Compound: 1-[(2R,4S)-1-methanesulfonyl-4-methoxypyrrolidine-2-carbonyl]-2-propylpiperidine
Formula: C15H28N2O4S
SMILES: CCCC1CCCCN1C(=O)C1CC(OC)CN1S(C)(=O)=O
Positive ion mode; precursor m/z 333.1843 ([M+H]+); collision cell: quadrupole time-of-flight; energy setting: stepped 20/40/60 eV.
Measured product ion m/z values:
mz 68.0510 intens 8.4, mz 99.0687 intens 2.7,
mz 100.0766 intens 19.6, mz 128.1442 intens 8.2,
mz 146.0280 intens 54.7, mz 156.1391 intens 5.9,
mz 178.0541 intens 76.1, mz 223.0751 intens 2.4,
mz 223.1812 intens 3.2, mz 234.1167 intens 6.1,
mz 235.0753 intens 2.2, mz 301.1591 intens 71.5,
mz 333.1848 intens 100.0
